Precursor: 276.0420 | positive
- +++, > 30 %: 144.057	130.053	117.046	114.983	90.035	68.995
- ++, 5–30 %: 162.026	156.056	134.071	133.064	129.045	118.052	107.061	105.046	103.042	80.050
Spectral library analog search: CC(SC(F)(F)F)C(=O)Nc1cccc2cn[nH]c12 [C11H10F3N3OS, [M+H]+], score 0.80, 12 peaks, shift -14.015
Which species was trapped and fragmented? [M+H]+
Monoisotopic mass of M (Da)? 275.0340
Q: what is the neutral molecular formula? C10H8F3N3OS
Anyone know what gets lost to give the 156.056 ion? CH3F3OS
Present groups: amide, thioether, benzene ring, pyrazole, trifluoromethyl
Write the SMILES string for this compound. c1ccc2cn[nH]c2c1NC(=O)CSC(F)(F)F
Library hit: N-(1H-indazol-7-yl)-2-[(trifluoromethyl)sulfanyl]acetamide
MS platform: Bruker timsTOF Pro 2
CE: 60 eV
Collision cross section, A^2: 153.3
